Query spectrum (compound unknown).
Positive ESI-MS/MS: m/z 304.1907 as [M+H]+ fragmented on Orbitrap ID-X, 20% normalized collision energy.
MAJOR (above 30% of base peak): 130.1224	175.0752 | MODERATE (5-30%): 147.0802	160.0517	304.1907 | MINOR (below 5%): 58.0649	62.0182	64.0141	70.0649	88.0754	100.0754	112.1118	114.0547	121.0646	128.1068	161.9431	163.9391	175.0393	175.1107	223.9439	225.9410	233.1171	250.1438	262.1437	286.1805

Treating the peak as [M+H]+ leaves a neutral of 304.1907 - 1.0073 = 303.1834 Da.
At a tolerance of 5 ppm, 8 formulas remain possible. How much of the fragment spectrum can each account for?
C18H25NO3 -0.1 ppm, 96%
C8H23F2N7O3 +1.3 ppm, 81%
C11H25N7OS -2.3 ppm, 87%
C13H26ClN5O +2.8 ppm, 90%
Assigning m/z 114.0547 as C5H8NO2+ works for C18H25NO3; the same peak has no subformula in C13H26ClN5O.
Fragment-based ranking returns C18H25NO3; error = -0.1 ppm, RDBE = 7.
Taking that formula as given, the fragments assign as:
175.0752 C11H11O2+, loss of C7H15NO
160.0517 C10H8O2+, loss of C8H18NO
147.0802 C10H11O+, loss of C8H15NO2
130.1224 C7H16NO+, loss of C11H10O2
112.1118 C7H14N+, loss of C11H12O3
Here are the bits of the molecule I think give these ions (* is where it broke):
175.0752 *C(=O)C1CC1c1ccc(OC)cc1
160.0517 *Oc1ccc(C2CC2C(*)=O)cc1
147.0802 *C1CC1c1ccc(OC)cc1
130.1224 *N1CCC(C)OC(C)C1
Best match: (2RS,7SR)-4-[(1RS&,2RS&)-2-(4-methoxyphenyl)cyclopropanecarbonyl]-2,7-dimethyl-1,4-oxazepane (C18H25NO3), SMILES COc1ccc(C2CC2C(=O)N2CCC(C)OC(C)C2)cc1
